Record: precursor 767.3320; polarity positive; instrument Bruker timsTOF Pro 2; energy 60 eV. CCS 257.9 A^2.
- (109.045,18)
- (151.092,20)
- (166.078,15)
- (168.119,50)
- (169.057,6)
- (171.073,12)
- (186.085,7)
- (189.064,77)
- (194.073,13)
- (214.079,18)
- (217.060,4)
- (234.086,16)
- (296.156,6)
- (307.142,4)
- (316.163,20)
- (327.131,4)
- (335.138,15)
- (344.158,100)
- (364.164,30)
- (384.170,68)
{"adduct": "[2M+H]+", "neutral_mass": "383.1621", "formula": "C19H21F4N3O", "precursor_ion": "C38H43F8N6O2+", "fragments": "384.170 C19H22F4N3O+; 364.164 C19H21F3N3O+; 194.073 C9H9FN3O+; 171.073 C8H9F2N2+; 169.057 C8H7F2N2+; 151.092 C10H12F+; 109.045 C7H6F+", "diagnostic_ions": "109.045 = fluorobenzyl", "groups": "amide, benzene ring, pyrazole, trifluoromethyl, aryl fluoride", "smiles": "C(NC(=O)C1CCc2[nH]nc(C(F)(F)F)c2C1)C(C)(C)c1cccc(F)c1"}
